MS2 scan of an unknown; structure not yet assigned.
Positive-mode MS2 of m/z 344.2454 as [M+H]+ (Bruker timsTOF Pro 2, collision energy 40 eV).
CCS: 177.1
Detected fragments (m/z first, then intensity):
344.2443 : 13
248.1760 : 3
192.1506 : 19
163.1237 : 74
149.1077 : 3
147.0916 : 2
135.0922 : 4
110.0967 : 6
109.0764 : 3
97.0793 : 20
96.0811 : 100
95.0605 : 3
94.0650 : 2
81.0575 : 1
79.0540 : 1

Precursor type [M+H]+; M(neutral) = 344.2454 - 1.0073 = 343.2381 Da.
Only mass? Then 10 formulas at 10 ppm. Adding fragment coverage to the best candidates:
C16H30FN5O2 -0.7 ppm, 90%
C17H34N3O2P -2.2 ppm, 90%
C19H29N5O +2.7 ppm, 92%
C16H33N5OS -7.2 ppm, 90%
Tie-break: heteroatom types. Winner C19H29N5O (+2.7 ppm, RDBE 8); runner-up C16H30FN5O2 needs more element kinds.
Subformula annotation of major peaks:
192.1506 C11H18N3+, loss of C8H12N2O
163.1237 C10H15N2+, loss of C9H15N3O
149.1077 C9H13N2+, loss of C10H17N3O
135.0922 C8H11N2+, loss of C11H19N3O
110.0967 C7H12N+, loss of C12H18N4O
96.0811 C6H10N+, loss of C13H20N4O
95.0605 C5H7N2+, loss of C14H23N3O
Observed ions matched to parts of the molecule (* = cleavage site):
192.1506 *CN1CCC(Cc2nccn2C)CC1
163.1237 *CCC(CC*)Cc1nccn1C
110.0967 *CC1CCN(C*)CC1
95.0605 *Cc1nccn1C
The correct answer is 4-[(1-methyl-1H-imidazol-2-yl)methyl]-1-{[(2R,3S)-2-(1-methyl-1H-pyrazol-5-yl)oxolan-3-yl]methyl}piperidine, C19H29N5O, SMILES Cn1ccnc1CC1CCN(CC2CCOC2c2ccnn2C)CC1.
